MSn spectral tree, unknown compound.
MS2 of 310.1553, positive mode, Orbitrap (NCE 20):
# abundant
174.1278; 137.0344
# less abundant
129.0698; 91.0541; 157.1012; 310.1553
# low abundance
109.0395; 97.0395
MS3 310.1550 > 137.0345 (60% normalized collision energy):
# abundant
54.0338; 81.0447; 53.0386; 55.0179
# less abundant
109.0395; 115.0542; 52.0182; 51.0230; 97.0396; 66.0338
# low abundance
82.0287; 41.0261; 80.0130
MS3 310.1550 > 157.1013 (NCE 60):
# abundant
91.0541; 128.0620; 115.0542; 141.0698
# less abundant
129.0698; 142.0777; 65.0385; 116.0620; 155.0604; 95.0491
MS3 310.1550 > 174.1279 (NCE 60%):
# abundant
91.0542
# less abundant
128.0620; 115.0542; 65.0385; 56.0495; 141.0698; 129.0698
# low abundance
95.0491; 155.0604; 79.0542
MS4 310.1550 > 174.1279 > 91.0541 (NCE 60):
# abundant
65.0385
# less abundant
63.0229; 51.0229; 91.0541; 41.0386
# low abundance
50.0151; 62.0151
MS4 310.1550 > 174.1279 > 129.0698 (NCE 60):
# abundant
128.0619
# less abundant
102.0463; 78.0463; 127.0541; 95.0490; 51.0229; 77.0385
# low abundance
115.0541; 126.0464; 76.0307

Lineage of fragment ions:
C18H20N3O2+ -(C12H15N)-> C6H5N2O2+
C18H20N3O2+ -(C6H7N3O2)-> C12H13+
C18H20N3O2+ -(C6H4N2O2)-> C12H16N+ -(C5H9N)-> C7H7+
C18H20N3O2+ -(C6H4N2O2)-> C12H16N+ -(C2H7N)-> C10H9+
Adduct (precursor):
[M+H]+
What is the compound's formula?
C18H19N3O2
Elucidated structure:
C12(CC(c3ccccc3)C1)CN(C(=O)Cn1ncccc1=O)C2
